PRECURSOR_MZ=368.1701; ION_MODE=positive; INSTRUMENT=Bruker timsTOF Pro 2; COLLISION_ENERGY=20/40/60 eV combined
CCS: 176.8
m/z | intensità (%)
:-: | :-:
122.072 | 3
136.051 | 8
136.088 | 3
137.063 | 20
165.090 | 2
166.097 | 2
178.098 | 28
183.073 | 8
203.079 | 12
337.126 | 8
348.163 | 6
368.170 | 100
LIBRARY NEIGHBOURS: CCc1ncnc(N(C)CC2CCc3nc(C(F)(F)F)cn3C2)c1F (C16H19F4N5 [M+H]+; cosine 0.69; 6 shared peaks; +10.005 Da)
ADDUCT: [M+H]+
CANDIDATE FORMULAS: C17H20F3N5O (+2.3 ppm), C18H29Cl2F2N (-4.6 ppm), C14H27ClFN5OS (+5.3 ppm); 57 CHNOPSFCl formulas within 10 ppm
FORMULA: C17H20F3N5O
NEUTRAL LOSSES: CH5N (methylamine) to 337.126
SMILES: CN(CC1CCc2nc(C(F)(F)F)cn2C1)c1nccn(C2CC2)c1=O
